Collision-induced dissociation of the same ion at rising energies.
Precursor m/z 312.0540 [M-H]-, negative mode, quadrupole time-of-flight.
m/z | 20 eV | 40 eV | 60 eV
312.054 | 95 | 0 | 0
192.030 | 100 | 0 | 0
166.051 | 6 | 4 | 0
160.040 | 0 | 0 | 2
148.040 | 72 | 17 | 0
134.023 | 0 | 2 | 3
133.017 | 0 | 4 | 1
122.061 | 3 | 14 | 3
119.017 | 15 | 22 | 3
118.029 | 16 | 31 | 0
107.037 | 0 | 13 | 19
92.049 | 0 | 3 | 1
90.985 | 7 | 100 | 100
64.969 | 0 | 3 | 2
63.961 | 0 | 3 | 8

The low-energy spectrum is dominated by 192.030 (C9H6NO4-), the high-energy spectrum by 90.985 (C2H3O2S-).
So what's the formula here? C13H15NO6S. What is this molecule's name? 4-(1,1-dioxo-1lambda6-thiolane-2-amido)-2-methoxybenzoic acid. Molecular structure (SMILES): O(C)c1cc(NC(=O)C2CCCS2(=O)=O)ccc1C(=O)O.
